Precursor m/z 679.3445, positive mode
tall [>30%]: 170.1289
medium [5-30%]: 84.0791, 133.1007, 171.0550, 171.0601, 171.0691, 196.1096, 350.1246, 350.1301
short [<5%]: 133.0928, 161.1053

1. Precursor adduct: [2M+H]+
2. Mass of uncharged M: 339.1695
3. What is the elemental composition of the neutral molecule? C18H21N5O2
4. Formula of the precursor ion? C36H43N10O4+
5. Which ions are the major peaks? 196.1096 C9H14N3O2+; 171.0550 C10H7N2O+; 170.1289 C8H16N3O+; 84.0791 C5H10N+
6. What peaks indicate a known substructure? 84.0791 = tetrahydropyridinium (piperidine type)
7. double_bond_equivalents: 11
8. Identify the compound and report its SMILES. O=C(c1c[nH]nc1-c1ccccc1)N1CCCC(N2CCNC2=O)C1
9. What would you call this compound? 1-[1-(3-phenyl-1H-pyrazole-4-carbonyl)piperidin-3-yl]imidazolidin-2-one
10. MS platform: Bruker timsTOF Pro 2
11. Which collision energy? 60 eV
12. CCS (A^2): 251.8
